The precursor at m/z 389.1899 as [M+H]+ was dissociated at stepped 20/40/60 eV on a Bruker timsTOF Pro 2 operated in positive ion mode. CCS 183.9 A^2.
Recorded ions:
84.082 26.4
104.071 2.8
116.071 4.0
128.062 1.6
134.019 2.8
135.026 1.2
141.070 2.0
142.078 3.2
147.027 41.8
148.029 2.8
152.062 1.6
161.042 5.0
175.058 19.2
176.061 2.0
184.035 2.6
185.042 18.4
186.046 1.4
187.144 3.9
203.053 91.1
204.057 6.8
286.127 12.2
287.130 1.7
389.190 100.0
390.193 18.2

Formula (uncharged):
C21H28N2O3S
Present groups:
carboxylic acid, amide, tertiary amine, benzene ring, piperidine, thiophene
Structure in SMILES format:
CCN(CC(=O)O)C1CCN(C(=O)CCCc2csc3ccccc23)CC1
Title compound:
2-({1-[4-(1-benzothiophen-3-yl)butanoyl]piperidin-4-yl}(ethyl)amino)acetic acid
